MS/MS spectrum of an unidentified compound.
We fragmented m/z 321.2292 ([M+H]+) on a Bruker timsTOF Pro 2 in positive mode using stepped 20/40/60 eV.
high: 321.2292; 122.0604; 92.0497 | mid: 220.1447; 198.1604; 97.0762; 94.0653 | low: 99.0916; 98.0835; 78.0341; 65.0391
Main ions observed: 220.1447 C12H18N3O+, 198.1604 C10H20N3O+, 122.0604 C7H8NO+, 98.0835 C5H10N2+, 97.0762 C5H9N2+, 94.0653 C6H8N+, 92.0497 C6H6N+, 65.0391 C5H5+. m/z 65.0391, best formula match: C5H5+. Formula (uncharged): C17H28N4O2. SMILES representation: CCC(C)NC(=O)CN1CCN(Cc2cccnc2OC)CC1.
